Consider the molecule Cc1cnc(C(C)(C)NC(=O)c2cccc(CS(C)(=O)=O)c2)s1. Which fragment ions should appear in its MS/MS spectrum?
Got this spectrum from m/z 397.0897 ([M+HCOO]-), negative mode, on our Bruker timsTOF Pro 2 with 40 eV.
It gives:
**Big peaks [above 30% of base peak]** 98.0071 351.0842
**Mid-size peaks [5-30%]** 272.1000 147.0702 78.9853
**Small peaks [below 5%]** 169.0332 175.0071 188.1069
CCS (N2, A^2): 194.1
